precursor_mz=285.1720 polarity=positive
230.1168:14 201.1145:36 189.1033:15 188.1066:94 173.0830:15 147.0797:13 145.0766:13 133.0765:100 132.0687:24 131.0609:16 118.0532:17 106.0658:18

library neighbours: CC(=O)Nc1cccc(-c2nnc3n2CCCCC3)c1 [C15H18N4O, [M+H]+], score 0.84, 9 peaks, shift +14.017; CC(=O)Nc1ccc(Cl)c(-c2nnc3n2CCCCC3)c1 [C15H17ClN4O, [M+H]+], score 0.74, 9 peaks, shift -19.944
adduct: [M+H]+
neutral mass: 284.1637
candidate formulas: C14H25N2O2P (-2.3 ppm), C15H25ClN2O (-2.9 ppm), C16H20N4O (+3.6 ppm), C13H26F2O2S (+9.0 ppm); 16 CHNOPSFCl formulas within 10 ppm
formula: C16H20N4O
smiles: CC(=O)Nc1cc(-c2nnc3n2CCCCC3)ccc1C
instrument: Bruker timsTOF Pro 2
collision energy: 60 eV
